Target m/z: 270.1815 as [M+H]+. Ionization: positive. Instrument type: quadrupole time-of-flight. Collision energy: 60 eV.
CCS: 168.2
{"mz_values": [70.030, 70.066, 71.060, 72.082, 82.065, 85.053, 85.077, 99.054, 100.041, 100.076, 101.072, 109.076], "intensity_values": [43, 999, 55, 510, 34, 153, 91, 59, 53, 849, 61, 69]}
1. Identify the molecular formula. C13H23N3O3
2. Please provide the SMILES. CC(C)N1CCN(C(=O)C2CN(C)CCO2)CC1=O
